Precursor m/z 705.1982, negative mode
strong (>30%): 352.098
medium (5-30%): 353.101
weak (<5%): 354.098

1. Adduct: [2M-H]-
2. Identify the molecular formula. C15H19N3O5S
3. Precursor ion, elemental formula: C30H37N6O10S2-
4. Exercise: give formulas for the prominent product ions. 352.098 C15H18N3O5S-
5. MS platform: Bruker timsTOF Pro 2
6. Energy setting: 20 eV
7. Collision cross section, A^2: 238.6
